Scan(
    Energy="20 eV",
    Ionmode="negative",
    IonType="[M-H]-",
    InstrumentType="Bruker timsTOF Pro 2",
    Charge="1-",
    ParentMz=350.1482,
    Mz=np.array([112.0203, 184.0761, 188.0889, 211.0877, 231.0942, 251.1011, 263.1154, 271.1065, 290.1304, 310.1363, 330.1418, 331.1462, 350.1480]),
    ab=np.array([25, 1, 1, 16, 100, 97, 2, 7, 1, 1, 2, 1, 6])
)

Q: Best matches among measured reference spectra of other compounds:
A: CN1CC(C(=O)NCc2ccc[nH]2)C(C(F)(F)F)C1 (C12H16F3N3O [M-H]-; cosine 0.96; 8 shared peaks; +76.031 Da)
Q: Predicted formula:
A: C18H20F3N3O
Q: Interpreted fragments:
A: 271.1065 C13H14F3N2O-; 251.1011 C13H13F2N2O-; 231.0942 C13H12FN2O-
Q: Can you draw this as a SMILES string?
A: c1cccc(CN2CC(C(=O)NCc3ccc[nH]3)C(C(F)(F)F)C2)c1
Q: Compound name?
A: (3S,4S)-1-benzyl-N-[(1H-pyrrol-2-yl)methyl]-4-(trifluoromethyl)pyrrolidine-3-carboxamide
